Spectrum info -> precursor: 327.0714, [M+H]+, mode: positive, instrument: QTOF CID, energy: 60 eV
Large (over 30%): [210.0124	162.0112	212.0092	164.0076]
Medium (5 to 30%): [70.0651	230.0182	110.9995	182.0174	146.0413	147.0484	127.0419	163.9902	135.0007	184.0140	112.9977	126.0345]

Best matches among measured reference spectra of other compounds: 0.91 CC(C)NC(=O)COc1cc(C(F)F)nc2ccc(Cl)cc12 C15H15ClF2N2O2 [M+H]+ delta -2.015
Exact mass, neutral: 326.0634
What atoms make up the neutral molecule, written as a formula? C15H13ClF2N2O2
Exercise: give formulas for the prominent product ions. 230.0182 C10H7ClF2NO+, 70.0651 C4H8N+
Q: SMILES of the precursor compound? O=C(COc1cc(C(F)F)nc2ccc(Cl)cc12)NC1CC1
What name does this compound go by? 2-{[6-chloro-2-(difluoromethyl)quinolin-4-yl]oxy}-N-cyclopropylacetamide
